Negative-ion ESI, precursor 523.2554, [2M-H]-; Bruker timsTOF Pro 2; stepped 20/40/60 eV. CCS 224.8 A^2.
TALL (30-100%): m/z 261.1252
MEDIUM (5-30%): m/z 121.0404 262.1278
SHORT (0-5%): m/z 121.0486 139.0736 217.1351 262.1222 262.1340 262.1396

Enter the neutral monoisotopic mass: 262.1317. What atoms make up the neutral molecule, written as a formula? C14H18N2O3. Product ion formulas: 261.1252 C14H17N2O3-, 121.0404 C6H5N2O-. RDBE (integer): 7. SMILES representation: OC(=O)C1CCCCCC1NC(=O)c1ccncc1.
